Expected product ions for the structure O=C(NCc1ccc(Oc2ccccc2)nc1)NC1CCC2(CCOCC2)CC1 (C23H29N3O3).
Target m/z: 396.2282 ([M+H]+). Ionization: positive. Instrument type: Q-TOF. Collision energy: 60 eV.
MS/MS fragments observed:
**MAJOR (> 30 %)** 227.0821 [C13H11N2O2+]
**MODERATE (5–30 %)** 185.0838 [C12H11NO+] / 133.0401 [C7H5N2O+] / 151.0509 [C7H7N2O2+] / 184.0762 [C12H10NO+] / 156.0812 [C11H10N+]
**MINOR (≤ 5 %)** 77.0389 [C6H5+] / 201.1028 [C12H13N2O+] / 105.0457 [C6H5N2+] / 172.0754 [C11H10NO+] / 199.0865 [C12H11N2O+] / 108.0685 [C6H8N2+] / 106.0291 [C6H4NO+] / 154.0656 [C11H8N+] / 78.0341 [C5H4N+]
